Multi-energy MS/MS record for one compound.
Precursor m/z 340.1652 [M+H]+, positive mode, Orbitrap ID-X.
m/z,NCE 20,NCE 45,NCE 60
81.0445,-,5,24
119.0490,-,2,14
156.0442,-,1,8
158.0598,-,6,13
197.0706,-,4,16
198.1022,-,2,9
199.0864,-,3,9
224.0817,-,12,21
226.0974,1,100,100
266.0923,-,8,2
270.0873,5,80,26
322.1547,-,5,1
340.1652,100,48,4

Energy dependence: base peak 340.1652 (C19H22N3O3+) at low CE -> 226.0974 (C13H12N3O+) at high CE.
formula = C19H21N3O3
smiles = n1c(-c2ccc(OCCC(C)C)cc2)cc(C)n2nc(C(=O)O)cc12
